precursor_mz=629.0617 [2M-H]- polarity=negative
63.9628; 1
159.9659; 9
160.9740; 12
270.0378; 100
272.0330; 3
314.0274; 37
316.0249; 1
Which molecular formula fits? C11H13N3O4S2. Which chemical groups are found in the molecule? carboxylic acid, sulfonamide, thiophene, pyrazole. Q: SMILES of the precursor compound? Cc1cc(S(=O)(=O)N(C)c2ccn(C)n2)sc1C(=O)O. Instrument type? Bruker timsTOF Pro 2. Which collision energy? 20/40/60 eV combined. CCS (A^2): 230.0.
